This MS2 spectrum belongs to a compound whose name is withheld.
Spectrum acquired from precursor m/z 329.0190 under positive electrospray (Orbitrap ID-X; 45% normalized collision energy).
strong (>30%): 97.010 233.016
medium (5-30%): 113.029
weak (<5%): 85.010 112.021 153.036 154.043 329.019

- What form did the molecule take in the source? [M+H]+
- Neutral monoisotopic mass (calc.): 328.0122
- What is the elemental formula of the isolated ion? C11H13N4O2S3+
- So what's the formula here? C11H12N4O2S3
- Functional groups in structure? sulfonamide, thiophene, imidazole
- SMILES: Cc1nn2c(S(=O)(=O)NCc3cccs3)c(C)nc2s1
- Give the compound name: 2,6-DIMETHYL-N-[(THIOPHEN-2-YL)METHYL]IMIDAZO[2,1-B][1,3,4]THIADIAZOLE-5-SULFONAMIDE
